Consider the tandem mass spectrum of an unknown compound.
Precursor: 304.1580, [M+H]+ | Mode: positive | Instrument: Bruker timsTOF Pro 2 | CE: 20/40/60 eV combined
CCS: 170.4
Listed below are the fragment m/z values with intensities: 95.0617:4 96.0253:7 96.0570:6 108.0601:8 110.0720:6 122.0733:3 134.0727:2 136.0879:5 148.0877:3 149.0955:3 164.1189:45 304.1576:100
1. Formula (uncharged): C15H18FN5O
2. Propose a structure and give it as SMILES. Cn1nccc1N1CCCC(NC(=O)c2ccc(F)cn2)C1
